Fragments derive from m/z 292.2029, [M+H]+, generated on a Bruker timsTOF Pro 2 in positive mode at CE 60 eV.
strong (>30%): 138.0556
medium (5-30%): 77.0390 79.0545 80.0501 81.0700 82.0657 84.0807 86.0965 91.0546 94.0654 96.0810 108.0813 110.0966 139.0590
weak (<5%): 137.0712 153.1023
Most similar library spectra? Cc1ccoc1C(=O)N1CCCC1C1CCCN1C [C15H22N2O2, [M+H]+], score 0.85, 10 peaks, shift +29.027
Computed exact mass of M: 291.1947
Give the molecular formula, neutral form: C16H25N3O2
How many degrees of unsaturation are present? 6
Structural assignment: CCN1CCC2CCC(C1)N2C(=O)c1cc(C(C)C)on1
What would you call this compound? 3-ethyl-9-[5-(propan-2-yl)-1,2-oxazole-3-carbonyl]-3,9-diazabicyclo[4.2.1]nonane
